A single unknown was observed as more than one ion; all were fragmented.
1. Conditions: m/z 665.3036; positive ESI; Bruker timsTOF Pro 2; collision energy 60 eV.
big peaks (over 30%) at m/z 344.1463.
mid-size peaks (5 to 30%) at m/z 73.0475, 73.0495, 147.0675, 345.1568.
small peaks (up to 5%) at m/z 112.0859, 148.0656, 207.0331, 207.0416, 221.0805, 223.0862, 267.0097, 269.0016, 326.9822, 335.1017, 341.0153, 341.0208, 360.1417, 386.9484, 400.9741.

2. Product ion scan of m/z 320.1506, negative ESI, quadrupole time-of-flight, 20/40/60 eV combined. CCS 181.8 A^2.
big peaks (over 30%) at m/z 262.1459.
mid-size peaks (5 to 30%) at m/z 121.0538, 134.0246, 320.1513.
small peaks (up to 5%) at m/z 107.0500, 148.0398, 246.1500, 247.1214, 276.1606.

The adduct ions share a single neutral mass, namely 321.1572 from 665.3036 as [2M+Na]+; 321.1579 from 320.1506 as [M-H]-.
FORMULA: C17H23NO5
FRAGMENTS: from the [2M+Na]+ precursor, 344.1463 C17H23NNaO5+, 147.0675 C9H9NO+
SMILES: Cc1cc(OCC(=O)O)ccc1NC(=O)C(C)C1CCOCC1
